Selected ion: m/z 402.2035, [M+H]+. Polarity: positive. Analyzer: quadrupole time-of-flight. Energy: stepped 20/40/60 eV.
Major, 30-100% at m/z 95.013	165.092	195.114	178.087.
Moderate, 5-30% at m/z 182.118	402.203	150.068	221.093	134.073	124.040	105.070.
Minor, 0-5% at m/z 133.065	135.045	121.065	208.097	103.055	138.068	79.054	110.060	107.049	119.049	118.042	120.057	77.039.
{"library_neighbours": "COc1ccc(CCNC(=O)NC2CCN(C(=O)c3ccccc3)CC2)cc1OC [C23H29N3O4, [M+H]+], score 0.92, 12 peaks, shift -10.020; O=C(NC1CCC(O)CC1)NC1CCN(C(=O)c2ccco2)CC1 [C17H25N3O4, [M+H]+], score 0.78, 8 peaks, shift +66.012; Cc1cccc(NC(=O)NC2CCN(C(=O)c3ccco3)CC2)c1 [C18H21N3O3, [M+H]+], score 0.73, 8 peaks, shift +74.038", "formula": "C21H27N3O5", "fragments": "195.114 C10H15N2O2+; 182.118 C10H16NO2+; 178.087 C10H12NO2+; 165.092 C10H13O2+; 95.013 C5H3O2+", "rdbe": "10", "smiles": "COc1ccc(CCNC(=O)NC2CCN(C(=O)c3ccoc3)CC2)cc1OC"}
